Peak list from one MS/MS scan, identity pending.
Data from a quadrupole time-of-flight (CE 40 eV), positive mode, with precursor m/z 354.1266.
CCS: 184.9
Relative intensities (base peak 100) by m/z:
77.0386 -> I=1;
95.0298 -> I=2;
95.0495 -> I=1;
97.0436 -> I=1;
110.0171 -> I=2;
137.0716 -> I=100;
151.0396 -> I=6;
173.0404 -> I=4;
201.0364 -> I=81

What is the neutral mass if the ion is [M+H]+? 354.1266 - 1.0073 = 353.1193 Da.
The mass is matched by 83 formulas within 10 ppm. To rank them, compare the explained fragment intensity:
C9H17F2N9O2S -0.2 ppm, 100%
C17H21FNO4P +0.3 ppm, 100%
C13H18F3N3O5 -1.5 ppm, 100%
C16H17F2N3O4 +1.7 ppm, 100%
Fragment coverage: C16H17F2N3O4 equals C13H18F3N3O5. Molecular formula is C16H17F2N3O4 (+1.7 ppm, RDBE 9).
What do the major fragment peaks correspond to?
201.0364 C9H7F2O3+, loss of C7H11N3O
173.0404 C8H7F2O2+, loss of C8H11N3O2
Pretty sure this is 3-(difluoromethoxy)-4-methoxy-N-({5H,6H,7H-pyrazolo[3,2-b][1,3]oxazin-2-yl}methyl)benzamide, C16H17F2N3O4, SMILES COc1ccc(C(=O)NCc2cc3n(n2)CCCO3)cc1OC(F)F.
